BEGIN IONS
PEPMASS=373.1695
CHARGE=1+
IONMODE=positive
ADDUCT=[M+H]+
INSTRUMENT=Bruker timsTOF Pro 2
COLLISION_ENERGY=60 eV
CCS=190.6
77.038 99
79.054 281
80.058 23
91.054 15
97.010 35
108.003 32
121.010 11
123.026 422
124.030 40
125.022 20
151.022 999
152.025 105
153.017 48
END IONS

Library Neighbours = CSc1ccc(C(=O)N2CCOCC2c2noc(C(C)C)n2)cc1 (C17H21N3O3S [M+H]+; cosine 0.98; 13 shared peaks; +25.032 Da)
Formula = C19H24N4O2S
Fragments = 151.022 C8H7OS+, 123.026 C7H7S+, 108.003 C6H4S+, 79.054 C6H7+, 77.038 C6H5+
Smiles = CSc1ccc(C(=O)N2CCCC(c3n[nH]cc3C(=O)N(C)C)C2)cc1
